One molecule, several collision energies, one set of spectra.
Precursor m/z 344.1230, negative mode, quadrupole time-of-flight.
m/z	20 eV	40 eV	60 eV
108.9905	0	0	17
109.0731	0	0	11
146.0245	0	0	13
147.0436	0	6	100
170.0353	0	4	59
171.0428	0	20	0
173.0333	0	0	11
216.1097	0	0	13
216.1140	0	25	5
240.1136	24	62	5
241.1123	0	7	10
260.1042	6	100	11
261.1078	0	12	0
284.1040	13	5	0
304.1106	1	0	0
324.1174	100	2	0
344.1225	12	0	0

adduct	[M-H]-
formula	C15H18F3N3O3
smiles	C1C(CNC(=O)CC(F)(F)F)CCCN1c1cccc(C(=O)O)n1
